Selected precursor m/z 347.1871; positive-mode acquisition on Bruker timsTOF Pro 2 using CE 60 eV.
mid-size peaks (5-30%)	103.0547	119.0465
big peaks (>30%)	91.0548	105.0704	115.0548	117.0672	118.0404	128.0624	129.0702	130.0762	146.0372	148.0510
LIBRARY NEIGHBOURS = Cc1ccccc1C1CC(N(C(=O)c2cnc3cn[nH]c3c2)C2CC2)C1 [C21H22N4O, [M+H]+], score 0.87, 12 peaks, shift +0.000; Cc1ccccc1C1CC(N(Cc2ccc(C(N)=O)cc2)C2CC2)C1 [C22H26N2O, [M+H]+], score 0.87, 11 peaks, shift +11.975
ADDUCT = [M+H]+
NEUTRAL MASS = 346.1794
FORMULA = C21H22N4O
RDBE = 13
NAME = N-cyclopropyl-N-[3-(2-methylphenyl)cyclobutyl]-1H-pyrazolo[3,4-b]pyridine-5-carboxamide
SMILES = Cc1ccccc1C1CC(N(C(=O)c2cnc3[nH]ncc3c2)C2CC2)C1
